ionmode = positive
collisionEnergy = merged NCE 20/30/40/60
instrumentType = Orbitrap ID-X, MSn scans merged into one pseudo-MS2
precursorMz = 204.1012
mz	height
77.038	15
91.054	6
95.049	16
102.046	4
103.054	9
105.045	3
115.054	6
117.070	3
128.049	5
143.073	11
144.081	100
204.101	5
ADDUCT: [M+H]+
FORMULA: C12H13NO2
DIAGNOSTIC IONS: 77.038 = phenyl
RDBE: 7
SMILES: c1ccc2c(c1)c(CCC(=O)O)cn2C
